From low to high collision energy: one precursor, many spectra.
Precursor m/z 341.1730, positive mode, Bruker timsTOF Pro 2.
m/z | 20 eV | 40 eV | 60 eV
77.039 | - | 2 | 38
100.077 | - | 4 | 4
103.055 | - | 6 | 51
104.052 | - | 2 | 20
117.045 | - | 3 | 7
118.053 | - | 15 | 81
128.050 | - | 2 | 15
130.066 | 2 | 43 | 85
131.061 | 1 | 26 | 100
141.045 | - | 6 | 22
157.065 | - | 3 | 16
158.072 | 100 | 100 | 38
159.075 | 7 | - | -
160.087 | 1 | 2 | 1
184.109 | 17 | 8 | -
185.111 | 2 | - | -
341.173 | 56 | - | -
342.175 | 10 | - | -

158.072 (C9H8N3+) is most intense at low collision energy but is overtaken by 131.061 (C8H7N2+) at high collision energy.
{"adduct": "[M+H]+", "fragments": "184.109 C8H14N3O2+, 158.072 C9H8N3+, 141.045 C9H5N2+, 131.061 C8H7N2+, 118.053 C7H6N2+", "formula": "C17H20N6O2", "smiles": "Cc1noc(C2CN(Cc3c[nH]nc3-c3cccnc3)CC(C)O2)n1"}
